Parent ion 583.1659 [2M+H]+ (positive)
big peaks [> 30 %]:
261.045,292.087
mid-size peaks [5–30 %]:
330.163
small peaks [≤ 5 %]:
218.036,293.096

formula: C12H13N5O2S
instrument: Bruker timsTOF Pro 2
collision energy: 20 eV
ccs: 283.3
